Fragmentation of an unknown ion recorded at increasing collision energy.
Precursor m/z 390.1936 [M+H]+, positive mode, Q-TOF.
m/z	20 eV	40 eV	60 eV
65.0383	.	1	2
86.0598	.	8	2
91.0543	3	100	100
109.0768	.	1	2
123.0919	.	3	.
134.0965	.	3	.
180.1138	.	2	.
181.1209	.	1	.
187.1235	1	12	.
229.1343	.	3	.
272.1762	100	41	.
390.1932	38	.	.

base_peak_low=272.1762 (C16H22N3O+); base_peak_high=91.0543 (C7H7+)
Write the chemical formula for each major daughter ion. 272.1762 C16H22N3O+, 187.1235 C12H15N2+, 91.0543 C7H7+
Write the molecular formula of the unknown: C22H23N5O2
Inferred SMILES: Cc1nn(Cc2ccccc2)c(C)c1C1COCCN1C(=O)c1ccc(C#N)[nH]1
Compound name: 5-[3-(1-benzyl-3,5-dimethyl-1H-pyrazol-4-yl)morpholine-4-carbonyl]-1H-pyrrole-2-carbonitrile
